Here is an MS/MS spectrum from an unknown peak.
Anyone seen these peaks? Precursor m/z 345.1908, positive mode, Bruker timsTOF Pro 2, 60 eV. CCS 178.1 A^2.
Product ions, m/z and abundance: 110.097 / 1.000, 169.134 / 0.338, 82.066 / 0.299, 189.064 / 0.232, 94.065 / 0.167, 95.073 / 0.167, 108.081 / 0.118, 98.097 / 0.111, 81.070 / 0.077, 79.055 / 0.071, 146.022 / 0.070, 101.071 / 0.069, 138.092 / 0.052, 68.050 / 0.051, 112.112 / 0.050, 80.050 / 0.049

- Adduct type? [M+H]+
- Neutral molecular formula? C16H23F3N4O
- Propose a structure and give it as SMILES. CNC(=O)CN1CCC(CN(C)c2cc(C(F)(F)F)ccn2)CC1
